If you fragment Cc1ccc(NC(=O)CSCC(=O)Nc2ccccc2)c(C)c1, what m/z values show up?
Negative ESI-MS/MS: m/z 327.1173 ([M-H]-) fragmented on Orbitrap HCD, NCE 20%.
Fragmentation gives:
92.0499 (191), 120.0812 (91), 158.0601 (129), 164.0166 (999), 172.0394 (77), 192.0479 (876), 200.0711 (71), 293.1286 (903), 327.1157 (229)
